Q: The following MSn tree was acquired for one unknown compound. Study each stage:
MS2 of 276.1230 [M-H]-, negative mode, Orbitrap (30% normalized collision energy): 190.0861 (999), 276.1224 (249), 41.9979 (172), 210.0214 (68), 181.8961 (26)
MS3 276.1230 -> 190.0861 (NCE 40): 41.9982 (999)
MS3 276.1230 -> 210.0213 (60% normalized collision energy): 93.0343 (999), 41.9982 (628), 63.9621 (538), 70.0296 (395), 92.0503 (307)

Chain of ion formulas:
C15H18NO4- -(C4H6O2)-> C11H12NO2-
{"formula": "C15H19NO4", "smiles": "CC(CNC(=O)c1cccc(C2CCOC2)c1)C(=O)O"}
